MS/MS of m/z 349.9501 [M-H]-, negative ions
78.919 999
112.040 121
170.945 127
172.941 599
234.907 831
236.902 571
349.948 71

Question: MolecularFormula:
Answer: C11H11BrFNO4S
Question: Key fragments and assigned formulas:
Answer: 172.941 C6H3BrF-, 112.040 C5H6NO2-, 78.919 Br-
Question: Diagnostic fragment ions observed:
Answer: 78.919 = bromide
Question: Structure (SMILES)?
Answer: O=C(O)C1CCCN1S(=O)(=O)c1cccc(Br)c1F
Question: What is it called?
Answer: 1-(3-bromo-2-fluorobenzenesulfonyl)pyrrolidine-2-carboxylic acid
Question: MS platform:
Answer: Bruker timsTOF Pro 2
Question: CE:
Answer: 20/40/60 eV combined
Question: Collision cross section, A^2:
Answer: 164.1
